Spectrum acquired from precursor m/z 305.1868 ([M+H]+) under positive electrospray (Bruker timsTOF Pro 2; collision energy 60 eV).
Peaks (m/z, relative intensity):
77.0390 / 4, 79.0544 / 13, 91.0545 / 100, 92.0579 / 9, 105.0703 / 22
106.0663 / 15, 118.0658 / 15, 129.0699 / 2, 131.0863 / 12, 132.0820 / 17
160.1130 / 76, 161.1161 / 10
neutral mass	304.1787
precursor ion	C17H25N2O3+
fragments	160.1130 C11H14N+; 132.0820 C9H10N+; 91.0545 C7H7+
diagnostic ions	91.0545 = benzyl/tropylium, 77.0390 = phenyl
formula	C17H24N2O3
rdbe	7
groups	ester; amide; methoxy; tertiary amine; benzene ring; pyrrolidine
smiles	COC(=O)CC(C)NC(=O)C(c1ccccc1)N1CCCC1
